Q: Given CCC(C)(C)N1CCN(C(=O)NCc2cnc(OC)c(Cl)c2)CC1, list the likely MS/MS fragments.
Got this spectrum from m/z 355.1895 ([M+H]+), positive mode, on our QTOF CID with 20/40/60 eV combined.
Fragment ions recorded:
strong (>30%): 87.0920 [C4H11N2+] 157.1709 [C9H21N2+]
medium (5-30%): 156.0218 [C7H7ClNO+] 355.1897 [C17H28ClN4O2+]
Collision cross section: 180.0
